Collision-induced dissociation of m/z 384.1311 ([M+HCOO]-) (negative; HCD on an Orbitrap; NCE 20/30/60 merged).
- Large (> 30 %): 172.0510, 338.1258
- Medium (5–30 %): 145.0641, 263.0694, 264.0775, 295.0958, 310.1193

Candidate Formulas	C17H17N5O3 (-0.7 ppm), C10H22F4N3O3P (-1.8 ppm), C11H23Cl2N7O (-3.6 ppm), C14H23F2NO4S (+3.9 ppm), C14H18FN5O4 (-4.1 ppm); 23 CHNOPSFCl formulas within 5 ppm
Formula	C17H17N5O3
Neutral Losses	CH2O2 (formic acid from the adduct) to 338.1258
Smiles	COc1cccc(C(=O)Nc2ccc(C)c(-n3cnnn3)c2)c1OC
